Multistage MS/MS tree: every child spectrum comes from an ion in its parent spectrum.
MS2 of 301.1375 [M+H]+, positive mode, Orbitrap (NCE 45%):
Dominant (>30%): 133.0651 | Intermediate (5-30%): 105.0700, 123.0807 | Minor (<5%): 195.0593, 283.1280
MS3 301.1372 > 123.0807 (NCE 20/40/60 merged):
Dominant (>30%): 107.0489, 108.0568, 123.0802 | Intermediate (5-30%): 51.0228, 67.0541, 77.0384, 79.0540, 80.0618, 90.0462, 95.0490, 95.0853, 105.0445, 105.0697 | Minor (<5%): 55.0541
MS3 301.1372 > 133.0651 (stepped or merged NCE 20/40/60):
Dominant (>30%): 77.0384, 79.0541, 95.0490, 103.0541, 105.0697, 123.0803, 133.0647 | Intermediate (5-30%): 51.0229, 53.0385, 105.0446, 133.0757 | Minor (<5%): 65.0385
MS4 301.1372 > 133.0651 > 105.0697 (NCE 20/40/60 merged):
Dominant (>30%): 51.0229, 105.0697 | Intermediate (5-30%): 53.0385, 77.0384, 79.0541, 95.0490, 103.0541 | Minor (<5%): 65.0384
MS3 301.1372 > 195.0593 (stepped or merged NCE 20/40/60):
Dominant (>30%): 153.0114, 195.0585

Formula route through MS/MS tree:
C17H21N2OS+ -(C8H12N2S)-> C9H9O+ -(CO)-> C8H9+
C17H21N2OS+ -(C8H10)-> C9H11N2OS+
Question: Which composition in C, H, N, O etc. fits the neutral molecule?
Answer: C17H20N2OS
Question: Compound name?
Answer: 3,5-dimethyl-N-(6-methyl-4,5,6,7-tetrahydro-1,3-benzothiazol-2-yl)benzamide
Question: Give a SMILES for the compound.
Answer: Cc1cc(C)cc(C(=O)Nc2nc3c(s2)CC(C)CC3)c1
